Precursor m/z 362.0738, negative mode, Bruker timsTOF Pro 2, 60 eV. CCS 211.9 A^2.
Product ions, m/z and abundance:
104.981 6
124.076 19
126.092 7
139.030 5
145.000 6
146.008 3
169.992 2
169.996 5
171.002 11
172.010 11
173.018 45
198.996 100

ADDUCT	[M-H]-
NEUTRAL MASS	363.0808
PRECURSOR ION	C17H17ClN3O2S-
FRAGMENTS	173.018 C9H5N2S-, 172.010 C9H4N2S-, 171.002 C9H3N2S-, 126.092 C7H12NO-, 124.076 C7H10NO-
FORMULA	C17H18ClN3O2S
RDBE	10
GROUPS	alcohol; urea; pyridine; pyrrolidine; thiophene; aryl chloride
SMILES	O=C(Nc1ccc(-c2ccc(Cl)s2)nc1)N1CCC2CCC(O)C21
